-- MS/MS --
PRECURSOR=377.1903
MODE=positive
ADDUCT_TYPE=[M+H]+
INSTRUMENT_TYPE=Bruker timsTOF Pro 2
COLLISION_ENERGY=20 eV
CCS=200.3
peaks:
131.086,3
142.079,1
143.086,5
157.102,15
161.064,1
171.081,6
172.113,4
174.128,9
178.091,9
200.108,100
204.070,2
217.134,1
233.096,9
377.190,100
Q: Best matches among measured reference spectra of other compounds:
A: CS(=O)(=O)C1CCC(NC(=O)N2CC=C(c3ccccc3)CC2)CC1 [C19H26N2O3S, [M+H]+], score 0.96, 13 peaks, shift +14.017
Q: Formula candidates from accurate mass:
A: C20H28N2O3S (+2.6 ppm), C19H30ClFO4 (+3.6 ppm), C17H32ClF3OS (+4.2 ppm), C19H27F3O4 (-8.3 ppm), C16H30ClN4O2P (+9.4 ppm); 75 CHNOPSFCl formulas within 10 ppm
Q: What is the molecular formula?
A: C20H28N2O3S
Q: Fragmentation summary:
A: 200.108 C13H14NO+, 178.091 C7H16NO2S+, 174.128 C12H16N+, 172.113 C12H14N+, 171.081 C12H11O+, 157.102 C12H13+, 143.086 C11H11+
Q: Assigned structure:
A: Cc1cccc(C2=CCN(C(=O)NC3CCC(S(C)(=O)=O)CC3)CC2)c1
